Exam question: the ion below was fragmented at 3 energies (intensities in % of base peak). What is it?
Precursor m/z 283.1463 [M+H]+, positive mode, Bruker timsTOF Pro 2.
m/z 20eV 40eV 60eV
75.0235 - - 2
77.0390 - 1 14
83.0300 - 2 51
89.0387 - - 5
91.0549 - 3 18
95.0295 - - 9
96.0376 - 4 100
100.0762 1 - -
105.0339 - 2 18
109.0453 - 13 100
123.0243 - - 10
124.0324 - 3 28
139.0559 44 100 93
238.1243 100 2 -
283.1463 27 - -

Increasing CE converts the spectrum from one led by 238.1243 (C13H17FNO2+) to one led by 109.0453 (C7H6F+).
1. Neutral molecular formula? C14H19FN2O3
2. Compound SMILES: COc1cccc(CN2CCOC(C)C2C(N)=O)c1F
